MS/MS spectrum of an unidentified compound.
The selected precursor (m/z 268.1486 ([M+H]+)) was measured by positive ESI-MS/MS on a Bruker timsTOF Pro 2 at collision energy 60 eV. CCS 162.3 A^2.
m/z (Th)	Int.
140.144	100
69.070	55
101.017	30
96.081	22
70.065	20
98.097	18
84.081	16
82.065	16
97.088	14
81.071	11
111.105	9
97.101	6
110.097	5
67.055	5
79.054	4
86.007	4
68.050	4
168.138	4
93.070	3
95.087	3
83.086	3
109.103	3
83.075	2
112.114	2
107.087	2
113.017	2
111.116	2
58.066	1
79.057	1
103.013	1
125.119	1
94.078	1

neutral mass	267.1405
diagnostic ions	84.081 = tetrahydropyridinium (piperidine type)
formula	C13H21N3OS
rdbe	5
groups	amide, tertiary amine, piperidine, thiazole
name	2-(3-ethyl-3-methylpiperidin-1-yl)-N-(1,3-thiazol-2-yl)acetamide
smiles	CCC1(C)CCCN(CC(=O)Nc2nccs2)C1
